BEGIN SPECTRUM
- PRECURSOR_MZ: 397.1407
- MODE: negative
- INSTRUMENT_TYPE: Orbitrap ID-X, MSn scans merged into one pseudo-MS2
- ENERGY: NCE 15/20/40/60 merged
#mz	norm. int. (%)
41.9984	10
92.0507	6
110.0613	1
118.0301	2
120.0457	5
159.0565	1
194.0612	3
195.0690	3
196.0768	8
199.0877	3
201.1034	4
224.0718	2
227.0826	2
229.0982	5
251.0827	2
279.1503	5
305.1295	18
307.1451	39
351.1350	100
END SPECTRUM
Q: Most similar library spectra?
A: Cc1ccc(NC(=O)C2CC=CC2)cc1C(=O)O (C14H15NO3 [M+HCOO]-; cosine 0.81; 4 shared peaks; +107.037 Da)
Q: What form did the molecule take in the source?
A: [M+HCOO]-
Q: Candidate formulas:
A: C20H20N2O4 (+0.5 ppm), C17H24ClF3O2 (+2.3 ppm), C10H21FN8O3S (-4.7 ppm); 38 CHNOPSFCl formulas within 5 ppm
Q: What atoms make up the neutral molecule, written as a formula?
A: C20H20N2O4
Q: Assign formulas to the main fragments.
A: 351.1350 C20H19N2O4-, 307.1451 C19H19N2O2-, 305.1295 C19H17N2O2-
Q: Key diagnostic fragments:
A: 41.9984 = cyanate
Q: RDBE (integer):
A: 12
Q: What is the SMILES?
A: O=C(O)c1cccc(C(=O)Nc2cccc(C(=O)N3CCCCC3)c2)c1
